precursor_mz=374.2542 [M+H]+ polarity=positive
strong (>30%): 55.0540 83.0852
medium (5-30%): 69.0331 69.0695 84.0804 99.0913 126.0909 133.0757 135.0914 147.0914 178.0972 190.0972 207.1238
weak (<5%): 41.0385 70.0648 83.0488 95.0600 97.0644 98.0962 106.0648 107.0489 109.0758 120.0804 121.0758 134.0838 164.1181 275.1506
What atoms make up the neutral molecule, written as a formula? C20H31N5O2
Major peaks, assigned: 207.1238 C10H15N4O+; 126.0909 C7H12NO+; 83.0852 C6H11+; 69.0331 C4H5O+; 55.0540 C4H7+
Substructures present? amide, urea, piperidine, pyrrolidine, imidazole
Output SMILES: CC1CCN(C(=O)N2CC(CNC(=O)C3CC3)C(c3cncn3C)C2)CC1
Instrument: Orbitrap ID-X
Energy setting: 60% (normalized)
